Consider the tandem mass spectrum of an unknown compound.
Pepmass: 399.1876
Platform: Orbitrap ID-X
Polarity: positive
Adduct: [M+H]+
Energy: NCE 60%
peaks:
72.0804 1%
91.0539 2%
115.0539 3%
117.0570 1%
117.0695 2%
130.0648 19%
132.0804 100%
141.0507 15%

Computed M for [M+H]+: 399.1876 - 1.0073 = 398.1803
52 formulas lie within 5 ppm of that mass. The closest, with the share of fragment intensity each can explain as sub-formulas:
C17H26N4O7 +0.4 ppm, 100%
C23H24F2N2O2 -0.7 ppm, 100%
C18H25ClF2N6 +1.5 ppm, 100%
C16H24F2N8S -2.4 ppm, 100%
C16H21F3N8O +3.2 ppm, 100%
Spectrum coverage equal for C23H24F2N2O2 and C17H26N4O7. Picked C23H24F2N2O2, -0.7 ppm, RDBE 12.
Main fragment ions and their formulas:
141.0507 C8H7F2+, loss of C15H18N2O2
132.0804 C9H10N+, loss of C14H15F2NO2
130.0648 C9H8N+, loss of C14H17F2NO2
115.0539 C9H7+, loss of C14H18F2N2O2
Fragments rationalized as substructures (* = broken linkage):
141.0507 *Cc1ccc(C(F)F)cc1
132.0804 *C1Cc2ccccc2CN1*
130.0648 *C1Cc2ccccc2CN1*
Output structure O=C(C1Cc2ccccc2CN1C(=O)Cc1ccc(C(F)F)cc1)N1CCCC1, formula C23H24F2N2O2.
Stereoisomers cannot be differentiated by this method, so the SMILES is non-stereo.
